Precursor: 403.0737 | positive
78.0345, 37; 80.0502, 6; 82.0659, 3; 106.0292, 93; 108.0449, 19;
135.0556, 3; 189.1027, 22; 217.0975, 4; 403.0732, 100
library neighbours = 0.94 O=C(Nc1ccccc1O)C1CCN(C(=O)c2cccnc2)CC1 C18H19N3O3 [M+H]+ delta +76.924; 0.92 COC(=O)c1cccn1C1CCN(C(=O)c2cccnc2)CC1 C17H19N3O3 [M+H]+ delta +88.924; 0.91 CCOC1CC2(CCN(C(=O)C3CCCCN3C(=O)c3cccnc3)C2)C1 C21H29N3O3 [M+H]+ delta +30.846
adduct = [M+H]+
formula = C19H16Cl2N4O2
precursor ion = C19H17Cl2N4O2+
rdbe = 13
smiles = O=C(c1cccnc1)N1CCC(c2nc(-c3c(Cl)cccc3Cl)no2)CC1
instrument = Bruker timsTOF Pro 2
collision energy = stepped 20/40/60 eV
ccs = 185.2
